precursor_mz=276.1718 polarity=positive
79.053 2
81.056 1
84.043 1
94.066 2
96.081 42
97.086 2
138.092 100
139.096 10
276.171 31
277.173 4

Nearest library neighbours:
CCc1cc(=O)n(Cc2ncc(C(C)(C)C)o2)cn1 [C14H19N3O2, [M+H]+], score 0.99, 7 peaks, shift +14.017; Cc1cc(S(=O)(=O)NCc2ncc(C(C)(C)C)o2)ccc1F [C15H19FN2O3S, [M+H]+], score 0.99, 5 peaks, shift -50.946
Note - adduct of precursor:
[M+H]+
Neutral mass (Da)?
275.1634
Which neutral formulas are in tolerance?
C14H26ClNO2 (-2.5 ppm), C15H21N3O2 (+4.2 ppm), C10H19F2N7 (-9.0 ppm), C8H18FN9O (+9.8 ppm); 11 CHNOPSFCl formulas within 10 ppm
Best-fit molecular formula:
C15H21N3O2
What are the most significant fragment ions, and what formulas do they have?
138.092 C8H12NO+; 96.081 C6H10N+
RDBE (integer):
7
Functional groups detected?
pyrimidine
Tentative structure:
CC(C)c1cc(=O)n(Cc2ncc(C(C)(C)C)o2)cn1
Instrument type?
Bruker timsTOF Pro 2
Collision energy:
20 eV
Collision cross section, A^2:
254.0
